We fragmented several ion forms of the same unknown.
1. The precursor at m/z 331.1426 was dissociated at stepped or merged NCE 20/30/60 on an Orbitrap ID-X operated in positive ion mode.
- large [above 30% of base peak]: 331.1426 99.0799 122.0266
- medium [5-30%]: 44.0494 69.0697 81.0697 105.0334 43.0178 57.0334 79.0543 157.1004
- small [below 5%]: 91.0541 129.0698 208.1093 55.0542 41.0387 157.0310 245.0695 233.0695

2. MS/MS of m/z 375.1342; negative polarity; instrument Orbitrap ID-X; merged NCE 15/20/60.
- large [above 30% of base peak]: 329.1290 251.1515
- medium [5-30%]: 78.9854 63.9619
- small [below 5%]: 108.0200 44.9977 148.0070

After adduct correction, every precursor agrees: 330.1353 from 331.1426 as [M+H]+, 330.1360 from 375.1342 as [M+HCOO]-.
Question: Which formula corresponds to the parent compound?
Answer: C13H22N4O4S
Question: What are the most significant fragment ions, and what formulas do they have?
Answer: from the [M+HCOO]- precursor, 329.1290 C13H21N4O4S-, 251.1515 C12H19N4O2-, 108.0200 C4H2N3O-, 78.9854 CH3O2S-, 63.9619 O2S-
Question: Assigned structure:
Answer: CN(CC(=O)Nc1cnn(CC2CCOCC2)c1)S(C)(=O)=O
